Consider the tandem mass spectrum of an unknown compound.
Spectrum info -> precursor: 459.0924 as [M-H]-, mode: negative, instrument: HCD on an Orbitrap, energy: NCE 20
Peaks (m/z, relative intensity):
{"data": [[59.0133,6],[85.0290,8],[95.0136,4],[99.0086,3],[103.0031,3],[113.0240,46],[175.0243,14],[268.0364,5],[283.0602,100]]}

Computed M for [M-H]-: 459.0924 + 1.0073 = 460.0997
Considering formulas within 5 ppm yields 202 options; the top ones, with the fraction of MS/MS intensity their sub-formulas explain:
C16H21N4O10P +0.3 ppm, 100%
C21H15F3N4O5 +0.5 ppm, 100%
C14H24N2O13S -0.5 ppm, 100%
C22H20O11 -1.9 ppm, 100%
Rather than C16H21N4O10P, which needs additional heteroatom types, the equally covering C22H20O11 is selected (-1.9 ppm, RDBE 13).
Main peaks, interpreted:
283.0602 C16H11O5-, loss of an anhydro-hexuronic acid (C6H8O6)
268.0364 C15H8O5-, loss of C7H11O6
175.0243 C6H7O6-, loss of C16H12O5; glucuronate minus water
113.0240 C5H5O3-, loss of C17H14O8; hexuronic-acid or hexose ring fragment
95.0136 C5H3O2-, loss of C17H16O9
85.0290 C4H5O2-, loss of C18H14O9
59.0133 C2H3O2-, loss of C20H16O9; acetate or sugar cross-ring ion
The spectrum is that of Wogonoside, C22H20O11, SMILES COc1c(OC2OC(C(=O)O)C(O)C(O)C2O)cc(O)c2c(=O)cc(-c3ccccc3)oc12.
Isomers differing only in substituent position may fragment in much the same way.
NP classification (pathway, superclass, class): Shikimates and Phenylpropanoids; Flavonoids; Flavones
